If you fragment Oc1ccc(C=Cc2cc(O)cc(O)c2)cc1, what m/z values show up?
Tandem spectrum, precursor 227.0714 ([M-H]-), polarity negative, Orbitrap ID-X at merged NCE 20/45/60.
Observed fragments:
{(227.0707 | 100) = C14H11O3-;(143.0501 | 25);(185.0603 | 10);(41.0030 | 10);(182.0733 | 3) = C13H10O-;(115.0554 | 3);(117.0345 | 3) = C8H5O-;(159.0811 | 3)}
